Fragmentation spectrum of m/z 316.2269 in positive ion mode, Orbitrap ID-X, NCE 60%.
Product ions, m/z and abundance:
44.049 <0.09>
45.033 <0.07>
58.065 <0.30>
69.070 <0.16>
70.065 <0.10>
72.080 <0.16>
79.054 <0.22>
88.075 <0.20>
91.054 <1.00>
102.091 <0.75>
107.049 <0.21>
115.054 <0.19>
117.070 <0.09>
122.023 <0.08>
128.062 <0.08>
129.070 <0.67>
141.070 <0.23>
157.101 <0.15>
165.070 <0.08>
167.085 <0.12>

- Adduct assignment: [M+H]+
- Suggest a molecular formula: C20H29NO2
- Report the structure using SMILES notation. CCN(CC#CCC(O)(c1ccccc1)C1CCCC1)CCO
